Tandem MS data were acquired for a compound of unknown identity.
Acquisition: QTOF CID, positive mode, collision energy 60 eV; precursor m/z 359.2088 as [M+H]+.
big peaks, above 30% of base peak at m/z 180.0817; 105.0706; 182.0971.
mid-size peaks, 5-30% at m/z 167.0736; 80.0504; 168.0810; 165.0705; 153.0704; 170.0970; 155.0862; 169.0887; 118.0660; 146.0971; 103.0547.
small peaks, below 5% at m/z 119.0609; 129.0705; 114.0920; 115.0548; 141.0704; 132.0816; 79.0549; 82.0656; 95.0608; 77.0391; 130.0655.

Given [M+H]+, one obtains M = 359.2088 - 1.0073 = 358.2015 Da.
Candidates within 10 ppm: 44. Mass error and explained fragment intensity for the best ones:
C19H26N4O3 +2.9 ppm, 93%
C17H23FN8 -4.0 ppm, 92%
C12H23FN10O2 +7.2 ppm, 79%
C24H26N2O -8.3 ppm, 93%
Same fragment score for C19H26N4O3 and C24H26N2O; reported formula C19H26N4O3 (error +2.9 ppm, RDBE 9).
Fragment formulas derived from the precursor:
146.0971 C10H12N+, loss of C9H15N3O3
132.0816 C9H10N+, loss of C10H17N3O3
119.0609 C7H7N2+, loss of C12H20N2O3
118.0660 C8H8N+, loss of C11H19N3O3
115.0548 C9H7+, loss of C10H20N4O3
114.0920 C6H12NO+, loss of C13H15N3O2
105.0706 C8H9+, loss of C11H18N4O3
103.0547 C8H7+, loss of C11H20N4O3
80.0504 C5H6N+, loss of C14H21N3O3
In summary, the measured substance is COCc1ccccc1CNC(=O)CN1CC(OC)CC1c1ncc[nH]1, of composition C19H26N4O3.
Stereochemistry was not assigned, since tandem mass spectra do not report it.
